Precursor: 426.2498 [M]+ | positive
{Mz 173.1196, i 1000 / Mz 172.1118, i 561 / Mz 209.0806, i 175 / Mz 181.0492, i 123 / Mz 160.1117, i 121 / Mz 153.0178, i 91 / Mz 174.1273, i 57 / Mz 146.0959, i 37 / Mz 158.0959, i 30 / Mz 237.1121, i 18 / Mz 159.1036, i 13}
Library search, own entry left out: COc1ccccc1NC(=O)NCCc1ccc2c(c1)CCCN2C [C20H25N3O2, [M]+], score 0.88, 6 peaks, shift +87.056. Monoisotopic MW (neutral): 426.2519. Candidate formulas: C17H38N4O6S (-2.0 ppm), C21H30N8O2 (+2.8 ppm), C25H34N2O4 (-3.5 ppm), C13H34N10O4S (+4.3 ppm), C26H32F2N2O (+4.9 ppm); 35 CHNOPSFCl formulas within 5 ppm. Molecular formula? C25H34N2O4. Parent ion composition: C25H34N2O4+. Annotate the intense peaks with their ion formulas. 209.0806 C11H13O4+; 174.1273 C12H16N+; 173.1196 C12H15N+; 172.1118 C12H14N+; 160.1117 C11H14N+; 146.0959 C10H12N+. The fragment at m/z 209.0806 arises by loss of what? C14H21N2. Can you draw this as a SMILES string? CCOc1cc(C(=O)NCCc2ccc3c(c2)CCCN3C)cc(OCC)c1OCC. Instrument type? Orbitrap ID-X. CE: NCE 60.
